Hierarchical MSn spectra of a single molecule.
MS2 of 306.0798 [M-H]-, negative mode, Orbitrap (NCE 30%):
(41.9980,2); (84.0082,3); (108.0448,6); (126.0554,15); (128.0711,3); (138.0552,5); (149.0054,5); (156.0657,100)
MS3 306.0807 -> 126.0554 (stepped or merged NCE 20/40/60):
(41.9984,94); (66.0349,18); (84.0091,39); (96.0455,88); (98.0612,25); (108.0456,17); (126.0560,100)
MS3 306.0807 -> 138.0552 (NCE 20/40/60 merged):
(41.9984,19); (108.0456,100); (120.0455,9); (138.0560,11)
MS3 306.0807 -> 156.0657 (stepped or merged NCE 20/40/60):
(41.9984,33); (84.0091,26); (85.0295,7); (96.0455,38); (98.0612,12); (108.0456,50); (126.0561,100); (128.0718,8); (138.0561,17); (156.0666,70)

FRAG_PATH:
C15H16NO4S- -(C9H8O2S)-> C6H8NO2-
C15H16NO4S- -(C8H8O2S)-> C7H8NO2-
C15H16NO4S- -(C8H6OS)-> C7H10NO3-
formula: C15H17NO4S
smiles: O=C(NCC(O)c1ccc(-c2cccs2)o1)C1CCOC1
